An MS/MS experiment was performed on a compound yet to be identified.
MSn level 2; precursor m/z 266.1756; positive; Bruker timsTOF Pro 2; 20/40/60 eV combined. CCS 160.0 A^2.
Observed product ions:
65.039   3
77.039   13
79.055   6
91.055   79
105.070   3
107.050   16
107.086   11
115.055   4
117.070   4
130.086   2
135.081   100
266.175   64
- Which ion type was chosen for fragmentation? [M+H]+
- What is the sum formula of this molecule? C15H23NO3
- Name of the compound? {1-[(2-ethoxyphenyl)methyl]-3-(hydroxymethyl)pyrrolidin-3-yl}methanol
- Predicted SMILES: CCOc1ccccc1CN1CCC(CO)(CO)C1
